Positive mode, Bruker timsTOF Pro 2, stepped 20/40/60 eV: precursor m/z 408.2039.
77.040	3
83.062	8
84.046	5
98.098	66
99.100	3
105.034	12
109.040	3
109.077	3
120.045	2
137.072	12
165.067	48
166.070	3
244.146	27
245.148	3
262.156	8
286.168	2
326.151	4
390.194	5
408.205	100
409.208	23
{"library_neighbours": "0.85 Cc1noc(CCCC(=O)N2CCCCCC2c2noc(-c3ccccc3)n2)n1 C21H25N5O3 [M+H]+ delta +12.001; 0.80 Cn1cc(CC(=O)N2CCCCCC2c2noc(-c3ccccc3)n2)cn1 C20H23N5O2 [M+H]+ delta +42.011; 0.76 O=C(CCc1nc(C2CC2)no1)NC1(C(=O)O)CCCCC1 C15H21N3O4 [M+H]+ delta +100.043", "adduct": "[M+H]+", "formula": "C22H25N5O3", "fragments": "262.156 C14H20N3O2+; 244.146 C14H18N3O+; 165.067 C8H9N2O2+; 137.072 C7H9N2O+; 105.034 C7H5O+; 98.098 C6H12N+; 84.046 C4H6NO+; 83.062 C4H7N2+", "diagnostic_ions": "77.040 = phenyl", "name": "3-(3-cyclopropyl-1,2,4-oxadiazol-5-yl)-1-[2-(5-phenyl-1,2,4-oxadiazol-3-yl)azepan-1-yl]propan-1-one", "smiles": "C1CC1c1noc(CCC(=O)N2CCCCCC2c2noc(-c3ccccc3)n2)n1"}
